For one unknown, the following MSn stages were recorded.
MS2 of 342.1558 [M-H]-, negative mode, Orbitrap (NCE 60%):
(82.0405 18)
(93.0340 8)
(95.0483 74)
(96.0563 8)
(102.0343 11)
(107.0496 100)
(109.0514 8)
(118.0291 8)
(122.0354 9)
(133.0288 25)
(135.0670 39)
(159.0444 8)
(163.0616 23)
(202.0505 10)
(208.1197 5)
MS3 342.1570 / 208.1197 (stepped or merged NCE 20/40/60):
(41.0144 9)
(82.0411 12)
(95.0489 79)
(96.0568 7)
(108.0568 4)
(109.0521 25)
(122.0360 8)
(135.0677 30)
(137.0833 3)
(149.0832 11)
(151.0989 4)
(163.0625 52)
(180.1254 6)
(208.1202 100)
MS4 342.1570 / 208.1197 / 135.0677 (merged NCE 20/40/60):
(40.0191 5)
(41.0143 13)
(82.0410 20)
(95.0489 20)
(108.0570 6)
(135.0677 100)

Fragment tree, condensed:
C17H20N5O3-, minus C8H6O2 gives C9H14N5O-, minus C3H7NO gives C6H7N4-
{"formula": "C17H21N5O3", "smiles": "Cc1nnc2n1CC(C(=O)N(C)C)N(C(=O)Cc1cccc(O)c1)C2"}
